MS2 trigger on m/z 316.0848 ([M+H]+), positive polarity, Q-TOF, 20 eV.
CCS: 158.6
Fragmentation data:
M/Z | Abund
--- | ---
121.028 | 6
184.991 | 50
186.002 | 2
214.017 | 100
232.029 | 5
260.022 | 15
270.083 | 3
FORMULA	C13H17NO6S
NAME	2-[N-(butan-2-yl)-1,3-dioxaindane-4-sulfonamido]acetic acid
SMILES	CCC(C)N(CC(=O)O)S(=O)(=O)c1cccc2c1OCO2
